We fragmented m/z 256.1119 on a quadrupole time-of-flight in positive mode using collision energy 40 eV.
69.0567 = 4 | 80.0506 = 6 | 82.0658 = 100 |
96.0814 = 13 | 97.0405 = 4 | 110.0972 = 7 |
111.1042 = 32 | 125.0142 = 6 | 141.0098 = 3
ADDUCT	[M+H-CH3OH]+
CANDIDATE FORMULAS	C12H21N3O3S (+1.7 ppm), C11H23ClFNO4 (+3.0 ppm), C13H22NO4P (+7.6 ppm); 26 CHNOPSFCl formulas within 10 ppm
FORMULA	C12H21N3O3S
FRAGMENTS	111.1042 C7H13N+, 110.0972 C7H12N+, 96.0814 C6H10N+, 82.0658 C5H8N+, 80.0506 C5H6N+, 69.0567 C4H7N+
RDBE	4
SMILES	COCC1CCCN(S(=O)(=O)c2ccnn2C)CC1
